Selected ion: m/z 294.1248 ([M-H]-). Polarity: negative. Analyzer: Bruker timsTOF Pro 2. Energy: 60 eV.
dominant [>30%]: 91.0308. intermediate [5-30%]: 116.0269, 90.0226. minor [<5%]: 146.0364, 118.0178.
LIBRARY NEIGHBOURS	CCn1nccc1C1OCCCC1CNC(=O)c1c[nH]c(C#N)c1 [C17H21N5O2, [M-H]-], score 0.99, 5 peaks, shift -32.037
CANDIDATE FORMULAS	C17H17N3O2 (0.0 ppm), C12H20F3N3S (-3.1 ppm), C9H22ClN7S (-8.5 ppm); 24 CHNOPSFCl formulas within 10 ppm
FORMULA	C17H17N3O2
SMILES	c1ccccc1C1OCCC1CNC(=O)c1c[nH]c(C#N)c1
